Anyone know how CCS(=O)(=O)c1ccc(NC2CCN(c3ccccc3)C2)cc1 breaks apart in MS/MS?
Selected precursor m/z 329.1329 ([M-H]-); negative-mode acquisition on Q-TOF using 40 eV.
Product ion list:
* 252.127 60%
* 236.132 100%
* 223.089 17%
* 208.101 33%
* 184.044 17%
* 155.004 23%
* 146.061 22%
* 106.066 19%
